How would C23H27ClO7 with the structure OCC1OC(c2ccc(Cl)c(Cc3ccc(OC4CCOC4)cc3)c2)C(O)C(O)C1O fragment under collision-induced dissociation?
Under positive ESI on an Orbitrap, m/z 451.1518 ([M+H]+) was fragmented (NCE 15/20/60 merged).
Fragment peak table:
Major: m/z 71.049 [C4H7O+]	264.079 [C17H12O3+]
Moderate: m/z 45.033 [C2H5O+]	107.049 [C7H7O+]	139.031 [C8H8Cl+]	191.026 [C11H8ClO+]	355.110 [C21H20ClO3+]
